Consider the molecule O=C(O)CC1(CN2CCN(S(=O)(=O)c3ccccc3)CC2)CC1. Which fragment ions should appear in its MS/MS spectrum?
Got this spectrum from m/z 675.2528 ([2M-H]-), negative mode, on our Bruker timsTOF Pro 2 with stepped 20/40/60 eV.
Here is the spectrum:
+ [<5%]: 141.0015 [C6H5O2S-], 156.0125 [C6H6NO2S-]
++ [5-30%]: 293.1325 [C15H21N2O2S-]
+++ [>30%]: 337.1227 [C16H21N2O4S-]
Collision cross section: 240.6
